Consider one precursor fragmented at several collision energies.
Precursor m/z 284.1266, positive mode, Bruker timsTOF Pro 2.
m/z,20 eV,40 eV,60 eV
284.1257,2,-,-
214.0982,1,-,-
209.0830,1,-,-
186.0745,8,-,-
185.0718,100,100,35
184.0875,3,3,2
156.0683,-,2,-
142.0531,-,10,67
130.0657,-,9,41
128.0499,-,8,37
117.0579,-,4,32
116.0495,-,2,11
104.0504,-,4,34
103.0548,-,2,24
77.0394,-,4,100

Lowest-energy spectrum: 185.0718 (C11H9N2O+) on top. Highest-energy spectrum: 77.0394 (C6H5+) on top.
What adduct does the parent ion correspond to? [M+H]+. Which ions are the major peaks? 185.0718 C11H9N2O+, 142.0531 C9H6N2+, 128.0499 C9H6N+, 77.0394 C6H5+. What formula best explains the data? C13H13N7O. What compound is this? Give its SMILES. n1nnc(CNC(=O)c2nn(-c3ccccc3)cc2C)[nH]1.
